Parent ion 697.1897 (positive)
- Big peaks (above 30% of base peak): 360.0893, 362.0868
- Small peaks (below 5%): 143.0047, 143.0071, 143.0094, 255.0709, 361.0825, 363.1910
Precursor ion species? [2M+Na]+. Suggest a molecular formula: C16H17ClFN3O2. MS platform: Bruker timsTOF Pro 2. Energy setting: stepped 20/40/60 eV. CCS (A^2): 276.8.
